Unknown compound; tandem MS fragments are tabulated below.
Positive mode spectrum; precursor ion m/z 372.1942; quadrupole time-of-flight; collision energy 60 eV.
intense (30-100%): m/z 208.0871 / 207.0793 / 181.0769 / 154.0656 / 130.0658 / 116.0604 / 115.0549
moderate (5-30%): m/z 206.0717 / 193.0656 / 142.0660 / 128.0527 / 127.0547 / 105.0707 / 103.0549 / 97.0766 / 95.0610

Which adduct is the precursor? [M+H]+. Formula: C21H21N7. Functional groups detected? aniline nitrogen; benzene ring; pyrazole. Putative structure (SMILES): Cc1cc(C)n(-c2cncc(N3Cc4ccccc4C(n4cccn4)C3)n2)n1. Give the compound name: 2-[6-(3,5-dimethyl-1H-pyrazol-1-yl)pyrazin-2-yl]-4-(1H-pyrazol-1-yl)-1,2,3,4-tetrahydroisoquinoline.
